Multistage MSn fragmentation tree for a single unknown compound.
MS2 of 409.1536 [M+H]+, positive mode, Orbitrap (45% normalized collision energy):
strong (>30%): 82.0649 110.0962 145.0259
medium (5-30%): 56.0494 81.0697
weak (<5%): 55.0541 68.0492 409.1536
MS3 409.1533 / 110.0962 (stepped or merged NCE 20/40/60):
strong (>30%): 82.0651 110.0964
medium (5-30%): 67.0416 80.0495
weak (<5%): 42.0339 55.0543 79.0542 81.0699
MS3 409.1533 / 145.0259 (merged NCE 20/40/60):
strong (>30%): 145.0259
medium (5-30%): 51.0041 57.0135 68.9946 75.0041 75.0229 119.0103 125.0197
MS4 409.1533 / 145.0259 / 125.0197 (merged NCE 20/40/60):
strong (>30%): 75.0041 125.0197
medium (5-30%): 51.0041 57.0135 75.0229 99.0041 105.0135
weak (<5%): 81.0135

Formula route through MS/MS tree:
C21H21F4N2O2+, minus C14H9F4NO2 gives C7H12N+
C21H21F4N2O2+, minus C14H17FN2O2 gives C7H4F3+, minus FH gives C7H3F2+
formula: C21H20F4N2O2
smiles: O=C(OC1CN2CCC1CC2)N(Cc1cc(F)c(F)c(F)c1)c1cccc(F)c1
name: Tarafenacin
